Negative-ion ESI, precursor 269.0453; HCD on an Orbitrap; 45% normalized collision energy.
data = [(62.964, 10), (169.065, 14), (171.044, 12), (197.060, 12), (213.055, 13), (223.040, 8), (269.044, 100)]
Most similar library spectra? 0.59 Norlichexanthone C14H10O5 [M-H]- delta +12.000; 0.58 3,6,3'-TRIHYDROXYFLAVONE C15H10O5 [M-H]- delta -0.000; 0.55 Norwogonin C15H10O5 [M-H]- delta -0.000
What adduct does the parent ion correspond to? [M-H]-
What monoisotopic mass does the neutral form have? 270.0528
Candidate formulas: C15H10O5 (-0.9 ppm), C8H10N6O3S (-3.5 ppm), C16H14S2 (-4.1 ppm); 21 CHNOPSFCl formulas within 5 ppm
Deduce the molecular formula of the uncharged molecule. C15H10O5
Deduce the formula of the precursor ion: C15H9O5-
Major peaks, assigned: 223.040 C14H7O3-
Biosynthesis-based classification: Shikimates and Phenylpropanoids > Flavonoids > Flavonols
Deduced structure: O=c1c(O)c(-c2ccccc2)oc2cc(O)cc(O)c12
Identify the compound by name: Galangin
Occurs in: Populus candicans, Populus balsamifera and others
